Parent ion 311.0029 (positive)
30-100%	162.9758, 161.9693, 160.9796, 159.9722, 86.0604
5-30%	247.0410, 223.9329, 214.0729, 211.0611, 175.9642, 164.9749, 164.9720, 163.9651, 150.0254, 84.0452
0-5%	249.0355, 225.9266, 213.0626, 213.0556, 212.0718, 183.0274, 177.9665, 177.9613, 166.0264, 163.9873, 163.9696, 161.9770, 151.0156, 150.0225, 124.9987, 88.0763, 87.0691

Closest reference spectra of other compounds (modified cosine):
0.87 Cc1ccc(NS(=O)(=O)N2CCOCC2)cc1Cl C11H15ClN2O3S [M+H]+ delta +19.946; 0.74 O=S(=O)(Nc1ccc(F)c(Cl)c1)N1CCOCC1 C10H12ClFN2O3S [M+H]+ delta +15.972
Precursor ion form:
[M+H]+
Molecular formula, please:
C10H12Cl2N2O3S
Major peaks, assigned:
223.9329 C6H4Cl2NO2S+; 161.9770 C5H5ClNOS+; 159.9722 C6H4Cl2N+; 150.0225 C4H8NO3S+; 86.0604 C4H8NO+; 84.0452 C4H6NO+
Compound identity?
N-(3,4-dichlorophenyl)morpholine-4-sulfonamide
Structure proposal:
O=S(=O)(Nc1ccc(Cl)c(Cl)c1)N1CCOCC1
Which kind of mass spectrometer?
Bruker timsTOF Pro 2
Energy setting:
20 eV
CCS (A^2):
162.7
